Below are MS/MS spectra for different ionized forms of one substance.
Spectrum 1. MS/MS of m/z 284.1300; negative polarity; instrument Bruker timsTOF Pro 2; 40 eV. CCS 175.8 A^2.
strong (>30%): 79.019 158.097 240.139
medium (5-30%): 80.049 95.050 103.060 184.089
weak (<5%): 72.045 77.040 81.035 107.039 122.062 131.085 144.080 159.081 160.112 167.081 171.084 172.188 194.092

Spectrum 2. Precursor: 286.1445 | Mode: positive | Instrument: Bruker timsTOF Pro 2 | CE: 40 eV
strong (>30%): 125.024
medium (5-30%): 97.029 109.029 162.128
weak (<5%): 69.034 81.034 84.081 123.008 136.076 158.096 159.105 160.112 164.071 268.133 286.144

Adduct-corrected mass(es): 285.1373 from 284.1300 as [M-H]-; 285.1372 from 286.1445 as [M+H]+.
What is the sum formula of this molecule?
C17H19NO3
Main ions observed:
from the [M-H]- precursor, 240.139 C16H18NO-; 158.097 C11H12N-; 81.035 C5H5O-; 80.049 C5H6N-; 79.019 C5H3O-
Suggested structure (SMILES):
O=C(O)c1occc1CN1CCC(c2ccccc2)CC1
